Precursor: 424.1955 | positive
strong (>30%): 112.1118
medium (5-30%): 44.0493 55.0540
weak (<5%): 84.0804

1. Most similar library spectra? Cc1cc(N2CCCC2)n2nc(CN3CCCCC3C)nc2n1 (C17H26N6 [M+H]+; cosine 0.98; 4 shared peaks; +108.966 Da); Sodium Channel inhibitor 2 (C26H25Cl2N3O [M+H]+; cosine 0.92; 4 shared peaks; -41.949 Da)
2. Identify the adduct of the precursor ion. [M+H]+
3. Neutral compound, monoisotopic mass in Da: 423.1882
4. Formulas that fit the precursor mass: C20H24F3N5O2 (0.0 ppm), C14H32ClF2N5O3S (-0.1 ppm), C18H35ClN3O2PS (+1.4 ppm); 58 CHNOPSFCl formulas within 5 ppm
5. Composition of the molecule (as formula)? C20H24F3N5O2
6. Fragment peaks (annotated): 112.1118 C7H14N+, 84.0804 C5H10N+, 55.0540 C4H7+, 44.0493 C2H6N+
7. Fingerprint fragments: 84.0804 = tetrahydropyridinium (piperidine type)
8. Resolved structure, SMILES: CC1CCCCN1CC(=O)Nc1ccc(F)c(NC(=O)c2cnn(C)c2C(F)F)c1
9. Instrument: Orbitrap ID-X
10. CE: NCE 60
